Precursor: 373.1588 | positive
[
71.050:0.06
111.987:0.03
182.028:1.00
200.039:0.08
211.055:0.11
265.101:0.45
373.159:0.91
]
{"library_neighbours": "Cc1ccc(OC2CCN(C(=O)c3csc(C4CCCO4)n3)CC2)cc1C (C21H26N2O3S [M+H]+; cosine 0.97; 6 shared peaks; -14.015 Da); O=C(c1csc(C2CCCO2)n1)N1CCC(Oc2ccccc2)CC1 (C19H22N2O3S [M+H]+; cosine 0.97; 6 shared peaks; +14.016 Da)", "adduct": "[M+H]+", "formula": "C20H24N2O3S", "groups": "amide; benzene ring; piperidine; thiazole", "smiles": "Cc1ccc(OC2CCN(C(=O)c3csc(C4CCCO4)n3)CC2)cc1", "name": "4-(4-methylphenoxy)-1-[2-(oxolan-2-yl)-1,3-thiazole-4-carbonyl]piperidine", "instrument": "Bruker timsTOF Pro 2", "collision_energy": "stepped 20/40/60 eV", "ccs": "195.9"}
